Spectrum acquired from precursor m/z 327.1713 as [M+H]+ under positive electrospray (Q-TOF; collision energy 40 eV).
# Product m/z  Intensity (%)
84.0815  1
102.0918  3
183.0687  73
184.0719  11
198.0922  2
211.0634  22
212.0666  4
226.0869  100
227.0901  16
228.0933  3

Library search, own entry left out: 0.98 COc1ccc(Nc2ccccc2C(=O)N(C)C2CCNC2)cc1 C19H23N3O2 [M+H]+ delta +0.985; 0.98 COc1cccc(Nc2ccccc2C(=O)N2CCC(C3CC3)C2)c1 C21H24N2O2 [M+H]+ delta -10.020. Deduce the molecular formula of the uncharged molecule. C19H22N2O3. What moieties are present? amide, alcohol, methoxy, aniline nitrogen, benzene ring, piperidine. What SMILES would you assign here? COc1cccc(Nc2ccccc2C(=O)N2CCC(O)CC2)c1.
